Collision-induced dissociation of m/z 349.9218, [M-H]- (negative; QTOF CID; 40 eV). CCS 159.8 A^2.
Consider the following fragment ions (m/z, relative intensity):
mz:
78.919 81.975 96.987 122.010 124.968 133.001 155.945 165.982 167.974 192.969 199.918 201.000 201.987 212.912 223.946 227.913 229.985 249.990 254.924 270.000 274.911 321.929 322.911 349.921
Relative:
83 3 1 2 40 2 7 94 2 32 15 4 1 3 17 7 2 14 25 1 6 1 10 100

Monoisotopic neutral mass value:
350.9289
Precursor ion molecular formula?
C10H4BrF3N3OS-
Exercise: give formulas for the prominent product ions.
192.969 C5F3N2OS-; 165.982 C4HF3N2S-; 78.919 Br-
Formula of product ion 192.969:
C5F3N2OS-
Which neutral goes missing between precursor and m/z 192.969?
C5H4BrN
Which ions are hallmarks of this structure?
78.919 = bromide
State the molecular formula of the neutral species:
C10H5BrF3N3OS
How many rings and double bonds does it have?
8
Resolved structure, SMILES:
O=C(Nc1nc(C(F)(F)F)cs1)c1cncc(Br)c1
Library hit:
5-bromo-N-[4-(trifluoromethyl)-1,3-thiazol-2-yl]pyridine-3-carboxamide
